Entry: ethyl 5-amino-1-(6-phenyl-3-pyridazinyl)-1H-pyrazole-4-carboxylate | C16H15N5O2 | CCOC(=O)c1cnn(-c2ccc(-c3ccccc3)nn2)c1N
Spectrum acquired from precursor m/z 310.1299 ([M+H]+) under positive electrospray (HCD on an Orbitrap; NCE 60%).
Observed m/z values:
95.0490 (414), 105.0446 (168), 115.0541 (423), 133.0508 (209), 155.0603 (838), 171.0790 (165), 182.0714 (193), 197.0822 (298), 198.0660 (168), 209.0823 (258), 236.0930 (412), 264.0881 (999)
